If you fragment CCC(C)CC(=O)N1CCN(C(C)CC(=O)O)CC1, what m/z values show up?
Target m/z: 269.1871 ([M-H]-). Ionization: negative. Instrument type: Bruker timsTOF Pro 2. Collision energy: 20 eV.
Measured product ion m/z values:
	269.187 (1.00)
	183.150 (0.63)
	128.109 (0.24)
	181.136 (0.10)
	171.113 (0.07)
	114.093 (0.05)
	97.066 (0.03)
Ion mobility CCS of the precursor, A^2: 176.0
